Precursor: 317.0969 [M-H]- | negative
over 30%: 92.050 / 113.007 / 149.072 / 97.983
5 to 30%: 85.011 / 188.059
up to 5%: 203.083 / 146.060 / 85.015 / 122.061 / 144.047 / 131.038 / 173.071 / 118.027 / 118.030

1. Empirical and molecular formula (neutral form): C16H18N2O3S
2. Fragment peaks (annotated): 203.083 C11H11N2O2-; 188.059 C10H8N2O2-; 149.072 C8H9N2O-; 146.060 C9H8NO-; 113.007 C5H5OS-; 97.983 C4H2OS-; 92.050 C6H6N-; 85.011 C4H5S-
3. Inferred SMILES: CNC(=O)c1cccc(NC(=O)C(C)Sc2ccoc2C)c1
4. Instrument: Bruker timsTOF Pro 2
5. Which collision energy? 60 eV
6. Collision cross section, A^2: 177.3
